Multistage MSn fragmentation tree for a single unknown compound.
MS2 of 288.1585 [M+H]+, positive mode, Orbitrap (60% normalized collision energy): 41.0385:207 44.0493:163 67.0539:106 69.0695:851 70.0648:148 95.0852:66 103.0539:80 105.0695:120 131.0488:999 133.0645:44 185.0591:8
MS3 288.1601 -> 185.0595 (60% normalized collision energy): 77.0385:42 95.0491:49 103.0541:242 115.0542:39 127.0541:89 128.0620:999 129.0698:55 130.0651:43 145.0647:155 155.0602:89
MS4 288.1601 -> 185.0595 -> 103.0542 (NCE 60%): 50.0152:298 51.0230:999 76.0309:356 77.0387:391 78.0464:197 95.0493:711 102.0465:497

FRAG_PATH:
C17H22NO3+ -(C5H13NO)-> C12H9O2+ -(C4H2O2)-> C8H7+
Molecular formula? C17H21NO3
Report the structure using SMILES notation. CC1CC(NC(=O)Cc2coc3ccccc23)CC(C)O1
